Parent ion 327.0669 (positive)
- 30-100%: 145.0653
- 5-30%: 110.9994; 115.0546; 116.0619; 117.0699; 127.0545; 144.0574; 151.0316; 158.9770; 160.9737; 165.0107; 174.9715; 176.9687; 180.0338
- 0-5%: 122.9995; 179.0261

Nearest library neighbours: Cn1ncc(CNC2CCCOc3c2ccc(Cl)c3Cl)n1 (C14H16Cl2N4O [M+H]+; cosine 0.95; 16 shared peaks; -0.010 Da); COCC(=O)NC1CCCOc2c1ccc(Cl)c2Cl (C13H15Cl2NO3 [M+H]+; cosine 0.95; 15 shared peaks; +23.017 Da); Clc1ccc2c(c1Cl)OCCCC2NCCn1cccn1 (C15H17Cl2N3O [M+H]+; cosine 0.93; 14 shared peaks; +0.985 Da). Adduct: [M+H]+. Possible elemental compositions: C13H14F4O3S (-1.1 ppm), C9H5F3N10O (-1.1 ppm), C14H7F5N4 (+1.6 ppm), C15H16Cl2N2O2 (+2.3 ppm); 104 CHNOPSFCl formulas within 10 ppm. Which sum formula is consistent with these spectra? C15H16Cl2N2O2. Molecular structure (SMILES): C1CCOc2c(ccc(Cl)c2Cl)C1NC(=O)NCCC#C. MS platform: Bruker timsTOF Pro 2. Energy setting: 60 eV. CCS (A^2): 172.1.
